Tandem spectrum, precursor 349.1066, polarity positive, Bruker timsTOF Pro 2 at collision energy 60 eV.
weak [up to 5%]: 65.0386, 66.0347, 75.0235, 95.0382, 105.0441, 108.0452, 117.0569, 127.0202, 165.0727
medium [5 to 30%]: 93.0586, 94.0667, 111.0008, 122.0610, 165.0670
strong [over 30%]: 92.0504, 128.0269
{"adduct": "[M+H]+", "formula": "C16H17ClN4O3", "smiles": "COc1ncccc1CNC(=O)NCC(=O)Nc1ccc(Cl)cc1"}
